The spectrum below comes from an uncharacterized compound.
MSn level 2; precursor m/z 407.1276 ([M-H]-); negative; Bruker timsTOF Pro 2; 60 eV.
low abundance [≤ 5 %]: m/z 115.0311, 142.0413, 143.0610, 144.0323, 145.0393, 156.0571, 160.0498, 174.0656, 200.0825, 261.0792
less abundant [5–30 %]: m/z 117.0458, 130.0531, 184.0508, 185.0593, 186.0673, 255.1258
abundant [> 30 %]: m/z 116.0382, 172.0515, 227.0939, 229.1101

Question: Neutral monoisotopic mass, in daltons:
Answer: 408.1353
Question: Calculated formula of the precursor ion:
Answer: C22H20ClN4O2-
Question: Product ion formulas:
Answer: 255.1258 C14H15N4O-, 229.1101 C12H13N4O-, 227.0939 C12H11N4O-, 186.0673 C10H8N3O-, 184.0508 C10H6N3O-, 172.0515 C9H6N3O-, 117.0458 C7H5N2-, 116.0382 C7H4N2-
Question: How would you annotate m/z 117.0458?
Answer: C7H5N2-
Question: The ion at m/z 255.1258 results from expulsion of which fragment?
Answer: C8H5ClO
Question: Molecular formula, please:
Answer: C22H21ClN4O2
Question: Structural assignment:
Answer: C(=O)(N1CCN(C(=O)c2ccc3[nH]cnc3c2)CC1)C1(c2cccc(Cl)c2)CC1
